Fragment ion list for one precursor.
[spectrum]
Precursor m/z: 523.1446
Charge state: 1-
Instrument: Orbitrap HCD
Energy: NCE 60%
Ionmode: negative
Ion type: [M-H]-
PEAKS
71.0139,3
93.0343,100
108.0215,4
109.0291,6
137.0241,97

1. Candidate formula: C24H28O13
2. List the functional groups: ester, phenol, alcohol, glycoside, benzene ring
3. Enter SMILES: O=C(OCC1(O)COC(OC2C(Oc3ccc(O)cc3)OC(CO)C(O)C2O)C1O)c1ccc(O)cc1
